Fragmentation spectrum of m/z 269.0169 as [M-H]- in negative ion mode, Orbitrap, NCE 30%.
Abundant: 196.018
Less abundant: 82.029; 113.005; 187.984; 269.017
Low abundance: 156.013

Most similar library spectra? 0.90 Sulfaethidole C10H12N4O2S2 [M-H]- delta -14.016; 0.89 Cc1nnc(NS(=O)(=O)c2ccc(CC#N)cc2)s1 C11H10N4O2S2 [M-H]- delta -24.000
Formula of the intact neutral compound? C9H10N4O2S2
Identify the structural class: Benzenoids > Benzene and substituted derivatives > Benzenesulfonamides
Which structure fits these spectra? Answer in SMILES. Cc1nnc(NS(=O)(=O)c2ccc(N)cc2)s1
Putative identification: sulfamethizole
